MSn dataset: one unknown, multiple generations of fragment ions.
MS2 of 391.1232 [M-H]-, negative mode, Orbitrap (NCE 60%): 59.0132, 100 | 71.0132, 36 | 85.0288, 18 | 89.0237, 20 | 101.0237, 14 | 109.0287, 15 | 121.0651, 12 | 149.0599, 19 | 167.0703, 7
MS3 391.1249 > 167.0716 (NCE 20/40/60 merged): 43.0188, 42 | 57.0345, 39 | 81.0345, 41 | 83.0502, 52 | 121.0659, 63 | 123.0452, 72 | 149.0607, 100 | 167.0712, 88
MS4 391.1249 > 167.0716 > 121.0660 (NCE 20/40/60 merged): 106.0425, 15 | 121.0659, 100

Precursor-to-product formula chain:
C16H23O11- -(C7H12O8)-> C9H11O3- -(CH2O2)-> C8H9O-
Formula: C16H24O11
Smiles: CC1(O)CC(O)C2C(C(=O)O)=COC(OC3OC(CO)C(O)C(O)C3O)C21
Name: Shanzhiside
Reported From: Gardenia jasminoides, Barleria lupulina, Phlomoides hamosa, among others
